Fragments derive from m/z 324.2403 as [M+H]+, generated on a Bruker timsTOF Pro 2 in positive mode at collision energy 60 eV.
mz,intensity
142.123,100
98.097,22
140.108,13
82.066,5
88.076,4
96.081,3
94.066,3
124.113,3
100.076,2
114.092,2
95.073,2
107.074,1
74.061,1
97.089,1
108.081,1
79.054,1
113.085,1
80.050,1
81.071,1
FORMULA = C16H29N5O2
GROUPS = amide, alcohol, tertiary amine, piperidine, pyrazole
SMILES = C(CO)N1CCC(CN(C)CC(=O)Nc2cc(C)nn2C)CC1
NAME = N-(1,3-dimethyl-1H-pyrazol-5-yl)-2-({[1-(2-hydroxyethyl)piperidin-4-yl]methyl}(methyl)amino)acetamide
